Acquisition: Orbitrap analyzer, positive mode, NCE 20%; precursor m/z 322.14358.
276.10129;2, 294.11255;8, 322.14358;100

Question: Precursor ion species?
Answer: [M+H]+
Question: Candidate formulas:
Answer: C20H19NO3 (-0.6 ppm), C14H25Cl2N3O (-3.6 ppm), C9H21F2N3O7 (+4.8 ppm); 21 CHNOPSFCl formulas within 5 ppm
Question: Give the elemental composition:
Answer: C20H19NO3
Question: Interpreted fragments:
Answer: 294.11255 C18H16NO3+
Question: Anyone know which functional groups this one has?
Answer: ester, methoxy, aniline nitrogen, benzene ring
Question: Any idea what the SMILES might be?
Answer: CCOC(=O)c1cccc(Nc2cc(OC)cc3ccccc23)c1
Question: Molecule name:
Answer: CDC25B-IN-1
